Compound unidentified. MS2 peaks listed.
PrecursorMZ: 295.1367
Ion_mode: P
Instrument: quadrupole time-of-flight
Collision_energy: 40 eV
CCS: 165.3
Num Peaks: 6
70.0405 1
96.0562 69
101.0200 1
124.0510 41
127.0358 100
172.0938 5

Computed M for [M+H]+: 295.1367 - 1.0073 = 294.1294
Candidates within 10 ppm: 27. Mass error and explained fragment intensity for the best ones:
C14H16F2N4O +0.7 ppm, 100%
C9H14N10O2 -2.4 ppm, 100%
C11H17F3N4O2 -3.2 ppm, 100%
C7H13F3N10 +5.9 ppm, 100%
C14H21F3OS +9.9 ppm, 100%
While C14H16F2N4O and C9H14N10O2 explain an equal share of the peaks, the assignment goes to C14H16F2N4O (+0.7 ppm, RDBE 8).
Assigned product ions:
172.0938 C9H12F2N+, loss of C5H5N3O
127.0358 C7H5F2+, loss of C7H12N4O
124.0510 C5H6N3O+, loss of C9H11F2N
96.0562 C4H6N3+, loss of C10H11F2NO
Possible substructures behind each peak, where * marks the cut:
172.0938 *N(CC)Cc1c(F)cccc1F
127.0358 *Cc1c(F)cccc1F
124.0510 *C(=O)CCc1nnc[nH]1
96.0562 *CCc1nnc[nH]1
All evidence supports C14H16F2N4O with the connectivity C(=O)(CCc1nnc[nH]1)N(CC)Cc1c(F)cccc1F.
